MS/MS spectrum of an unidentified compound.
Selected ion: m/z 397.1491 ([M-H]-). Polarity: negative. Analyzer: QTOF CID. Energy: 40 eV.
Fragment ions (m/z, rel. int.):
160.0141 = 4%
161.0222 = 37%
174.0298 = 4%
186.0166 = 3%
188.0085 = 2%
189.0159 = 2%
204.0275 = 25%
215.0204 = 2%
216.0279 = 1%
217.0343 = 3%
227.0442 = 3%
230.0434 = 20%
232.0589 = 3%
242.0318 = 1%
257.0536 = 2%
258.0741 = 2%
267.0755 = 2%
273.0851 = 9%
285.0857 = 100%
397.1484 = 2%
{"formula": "C18H21F3N4O3", "smiles": "CC(C)c1noc(CN2CCN(C(=O)c3ccc(C(F)(F)F)cc3O)CC2)n1", "name": "2-(4-{[3-(propan-2-yl)-1,2,4-oxadiazol-5-yl]methyl}piperazine-1-carbonyl)-5-(trifluoromethyl)phenol"}
